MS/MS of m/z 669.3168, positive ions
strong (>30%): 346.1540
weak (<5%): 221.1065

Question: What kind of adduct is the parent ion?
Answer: [2M+Na]+
Question: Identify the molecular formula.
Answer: C19H21N3O2
Question: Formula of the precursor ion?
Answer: C38H42N6NaO4+
Question: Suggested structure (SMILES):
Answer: Cc1cccc(C(NC(=O)CN2CCCC2=O)c2ccccn2)c1
Question: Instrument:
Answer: Bruker timsTOF Pro 2
Question: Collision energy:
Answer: stepped 20/40/60 eV
Question: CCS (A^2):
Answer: 254.5
